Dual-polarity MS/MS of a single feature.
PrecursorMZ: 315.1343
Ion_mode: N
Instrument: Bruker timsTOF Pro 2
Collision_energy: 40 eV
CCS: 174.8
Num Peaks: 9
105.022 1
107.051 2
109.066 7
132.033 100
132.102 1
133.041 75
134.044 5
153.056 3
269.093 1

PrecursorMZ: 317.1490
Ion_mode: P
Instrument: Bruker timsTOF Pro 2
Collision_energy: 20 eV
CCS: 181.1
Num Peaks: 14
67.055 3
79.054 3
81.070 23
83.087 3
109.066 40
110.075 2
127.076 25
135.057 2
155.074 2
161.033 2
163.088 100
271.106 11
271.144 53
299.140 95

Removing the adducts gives 316.1416 from 315.1343 as [M-H]-; 316.1417 from 317.1490 as [M+H]+.
Formula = C17H20N2O4
Fragments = from the [M+H]+ precursor, 299.140 C17H19N2O3+; 271.144 C16H19N2O2+; 163.088 C9H11N2O+; 127.076 C7H11O2+; 109.066 C7H9O+
Smiles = CCOc1ccc(C#N)cc1NC(=O)CC1(C(=O)O)CCCC1
